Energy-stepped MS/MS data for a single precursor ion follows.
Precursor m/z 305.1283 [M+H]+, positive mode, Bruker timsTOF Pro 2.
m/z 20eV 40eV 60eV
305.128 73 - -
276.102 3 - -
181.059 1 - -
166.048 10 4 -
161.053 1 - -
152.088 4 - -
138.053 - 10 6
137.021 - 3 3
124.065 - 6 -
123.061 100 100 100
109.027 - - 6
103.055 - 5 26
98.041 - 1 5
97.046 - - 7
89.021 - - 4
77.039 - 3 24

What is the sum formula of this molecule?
C14H16F4N2O
What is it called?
(3S,4S)-N-[(4-fluoro-3-methylphenyl)methyl]-4-(trifluoromethyl)pyrrolidine-3-carboxamide
Write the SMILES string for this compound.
Cc1cc(CNC(=O)C2CNCC2C(F)(F)F)ccc1F
